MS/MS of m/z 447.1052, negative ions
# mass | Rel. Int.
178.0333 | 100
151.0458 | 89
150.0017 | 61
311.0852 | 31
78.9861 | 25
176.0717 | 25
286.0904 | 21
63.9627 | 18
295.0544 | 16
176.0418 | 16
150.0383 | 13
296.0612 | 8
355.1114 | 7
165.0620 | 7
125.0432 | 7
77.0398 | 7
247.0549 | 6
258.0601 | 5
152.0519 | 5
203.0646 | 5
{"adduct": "[M-H]-", "candidate_formulas": "C21H24N2O5S2 (-0.4 ppm), C17H21FN2O11 (-1.0 ppm), C14H24ClF6N2O3P (+1.7 ppm), C17H24N2O10S (-6.0 ppm), C20H24F3O4PS (+8.9 ppm); 322 CHNOPSFCl formulas within 10 ppm", "formula": "C21H24N2O5S2", "smiles": "COc1ccccc1C(=O)Nc1sc2c(c1C(=O)NC1CCS(=O)(=O)C1)CCCC2", "instrument": "Bruker timsTOF Pro 2", "collision_energy": "60 eV", "ccs": "205.4"}
